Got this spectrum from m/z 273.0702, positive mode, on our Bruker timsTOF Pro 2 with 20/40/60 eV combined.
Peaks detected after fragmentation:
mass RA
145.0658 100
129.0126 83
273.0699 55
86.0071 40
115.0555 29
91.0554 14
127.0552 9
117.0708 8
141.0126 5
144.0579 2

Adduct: [M+H]+
Formula: C14H12N2O2S
Smiles: Cc1c(CNC(=O)c2cncs2)oc2ccccc12
